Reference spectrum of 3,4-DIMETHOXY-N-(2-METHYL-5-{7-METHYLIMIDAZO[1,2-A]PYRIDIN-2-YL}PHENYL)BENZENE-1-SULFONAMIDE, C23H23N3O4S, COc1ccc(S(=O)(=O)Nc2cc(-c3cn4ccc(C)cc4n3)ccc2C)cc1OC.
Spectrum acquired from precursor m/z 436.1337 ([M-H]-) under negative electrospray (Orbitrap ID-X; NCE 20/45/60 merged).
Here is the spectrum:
mz:436.134 ab:100 = C23H22N3O4S- | mz:342.124 ab:69 | mz:201.022 ab:66 = C8H9O4S-
mz:357.147 ab:27 | mz:138.032 ab:22 | mz:324.114 ab:17
mz:185.998 ab:15 | mz:123.045 ab:14 = C7H7O2- | mz:315.113 ab:8
mz:122.037 ab:8 | mz:63.962 ab:7 = O2S- | mz:314.129 ab:7
mz:95.014 ab:6 | mz:356.140 ab:6 | mz:123.009 ab:6
mz:420.102 ab:5 = C22H18N3O4S- | mz:406.086 ab:5 = C21H16N3O4S- | mz:109.029 ab:4
mz:156.996 ab:4 = C6H5O3S- | mz:272.120 ab:4
